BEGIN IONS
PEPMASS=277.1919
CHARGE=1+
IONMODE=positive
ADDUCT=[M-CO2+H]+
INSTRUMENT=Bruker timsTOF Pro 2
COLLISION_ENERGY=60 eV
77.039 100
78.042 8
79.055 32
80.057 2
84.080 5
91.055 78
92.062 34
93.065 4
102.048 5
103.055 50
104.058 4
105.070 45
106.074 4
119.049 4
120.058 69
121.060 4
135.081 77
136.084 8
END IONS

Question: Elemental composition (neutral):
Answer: C17H24N2O4
Question: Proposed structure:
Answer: COC(=O)C1CCN(CC(=O)Nc2cc(C)ccc2OC)CC1
